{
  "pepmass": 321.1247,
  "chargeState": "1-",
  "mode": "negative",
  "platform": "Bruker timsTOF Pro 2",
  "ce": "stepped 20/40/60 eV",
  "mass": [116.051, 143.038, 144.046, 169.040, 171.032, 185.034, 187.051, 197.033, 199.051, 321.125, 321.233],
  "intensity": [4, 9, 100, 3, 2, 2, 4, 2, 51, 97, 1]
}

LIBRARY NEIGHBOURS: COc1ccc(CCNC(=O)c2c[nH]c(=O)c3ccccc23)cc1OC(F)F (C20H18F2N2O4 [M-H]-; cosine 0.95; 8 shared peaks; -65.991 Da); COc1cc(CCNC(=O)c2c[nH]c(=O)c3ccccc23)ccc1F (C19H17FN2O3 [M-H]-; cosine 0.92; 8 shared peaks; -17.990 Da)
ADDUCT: [M-H]-
FORMULA: C19H18N2O3
FRAGMENTS: 199.051 C11H7N2O2-; 144.046 C9H6NO-; 143.038 C9H5NO-
SMILES: COc1ccc(CCNC(=O)c2c[nH]c(=O)c3ccccc23)cc1
